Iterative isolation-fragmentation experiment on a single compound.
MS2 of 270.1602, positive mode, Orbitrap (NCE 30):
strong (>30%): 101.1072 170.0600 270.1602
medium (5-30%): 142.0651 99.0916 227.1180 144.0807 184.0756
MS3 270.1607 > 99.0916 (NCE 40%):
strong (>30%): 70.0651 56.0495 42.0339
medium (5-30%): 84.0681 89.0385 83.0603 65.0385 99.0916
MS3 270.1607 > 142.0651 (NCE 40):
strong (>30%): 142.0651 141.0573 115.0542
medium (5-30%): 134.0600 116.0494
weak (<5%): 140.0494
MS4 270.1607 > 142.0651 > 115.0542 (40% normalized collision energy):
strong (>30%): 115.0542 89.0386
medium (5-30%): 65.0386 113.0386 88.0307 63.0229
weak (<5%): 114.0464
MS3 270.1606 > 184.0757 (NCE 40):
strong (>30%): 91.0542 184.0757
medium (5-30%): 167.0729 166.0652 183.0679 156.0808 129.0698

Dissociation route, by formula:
C16H20N3O+ -(C11H9NO)-> C5H11N2+
C16H20N3O+ -(C6H12N2O)-> C10H8N+ -(CHN)-> C9H7+
C16H20N3O+ -(C4H10N2)-> C12H10NO+
1. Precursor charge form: [M+H]+
2. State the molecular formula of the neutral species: C16H19N3O
3. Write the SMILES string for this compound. CN1CCN(C(=O)Cc2cccc3ncccc23)CC1
